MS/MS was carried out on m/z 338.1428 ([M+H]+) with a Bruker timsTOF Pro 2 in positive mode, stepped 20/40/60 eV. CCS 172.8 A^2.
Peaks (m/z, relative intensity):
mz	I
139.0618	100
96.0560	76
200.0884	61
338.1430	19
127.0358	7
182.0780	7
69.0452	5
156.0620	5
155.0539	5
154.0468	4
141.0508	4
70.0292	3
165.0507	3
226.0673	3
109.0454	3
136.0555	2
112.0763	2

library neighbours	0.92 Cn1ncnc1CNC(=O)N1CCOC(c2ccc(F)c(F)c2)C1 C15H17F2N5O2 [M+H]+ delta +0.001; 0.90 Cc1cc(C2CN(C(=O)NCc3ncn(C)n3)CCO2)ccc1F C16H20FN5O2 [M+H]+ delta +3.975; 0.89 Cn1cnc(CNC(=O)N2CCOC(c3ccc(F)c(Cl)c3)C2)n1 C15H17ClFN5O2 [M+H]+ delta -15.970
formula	C15H17F2N5O2
fragments	200.0884 C10H12F2NO+; 182.0780 C10H10F2N+; 156.0620 C8H8F2N+; 155.0539 C8H7F2N+; 139.0618 C5H7N4O+; 127.0358 C7H5F2+; 96.0560 C4H6N3+; 69.0452 C3H5N2+
smiles	Cn1cnc(CNC(=O)N2CCOC(c3ccc(F)c(F)c3)C2)n1
